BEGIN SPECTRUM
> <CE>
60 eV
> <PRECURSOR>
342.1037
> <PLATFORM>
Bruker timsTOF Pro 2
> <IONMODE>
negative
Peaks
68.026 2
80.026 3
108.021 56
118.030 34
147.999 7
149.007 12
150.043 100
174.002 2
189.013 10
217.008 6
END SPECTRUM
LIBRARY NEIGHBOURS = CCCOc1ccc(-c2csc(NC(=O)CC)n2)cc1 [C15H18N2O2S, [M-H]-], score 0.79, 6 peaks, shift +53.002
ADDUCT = [M-H]-
NEUTRAL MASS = 343.1103
FORMULA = C16H17N5O2S
GROUPS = amide, benzene ring, thiazole
NAME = N-{4-[4-(propan-2-yloxy)phenyl]-1,3-thiazol-2-yl}-2-(1H-1,2,4-triazol-1-yl)acetamide
SMILES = CC(C)Oc1ccc(-c2csc(NC(=O)Cn3cncn3)n2)cc1
